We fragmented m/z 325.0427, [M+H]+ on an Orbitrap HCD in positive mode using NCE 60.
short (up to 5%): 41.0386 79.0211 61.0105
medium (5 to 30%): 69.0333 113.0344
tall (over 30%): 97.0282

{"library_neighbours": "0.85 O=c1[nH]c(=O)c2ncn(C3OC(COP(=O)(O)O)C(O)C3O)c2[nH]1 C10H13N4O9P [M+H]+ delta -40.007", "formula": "C9H13N2O9P", "rdbe": "5", "class": "Pyrimidine nucleotides / Pyrimidine ribonucleotides", "np_class": "Carbohydrates; Nucleosides; Pyrimidine nucleos(t)ides", "smiles": "O=c1ccn(C2OC(COP(=O)(O)O)C(O)C2O)c(=O)[nH]1", "name": "Uridine 5'-monophosphate"}
